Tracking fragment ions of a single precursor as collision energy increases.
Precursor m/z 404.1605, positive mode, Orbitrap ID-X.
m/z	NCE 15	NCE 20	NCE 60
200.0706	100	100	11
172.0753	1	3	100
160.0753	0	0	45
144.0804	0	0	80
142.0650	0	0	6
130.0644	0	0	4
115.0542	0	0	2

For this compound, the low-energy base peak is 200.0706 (C12H10NO2+) and the high-energy base peak is 172.0753 (C11H10NO+).
Question: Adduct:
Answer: [M+H]+
Question: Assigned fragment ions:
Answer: 200.0706 C12H10NO2+; 172.0753 C11H10NO+; 160.0753 C10H10NO+; 144.0804 C10H10N+
Question: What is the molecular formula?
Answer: C23H21N3O4
Question: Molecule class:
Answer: Organic acids and derivatives / Carboxylic acids and derivatives
Question: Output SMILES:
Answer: Cc1cc(=O)n(CC(=O)NC(Cc2c[nH]c3ccccc23)C(=O)O)c2ccccc12
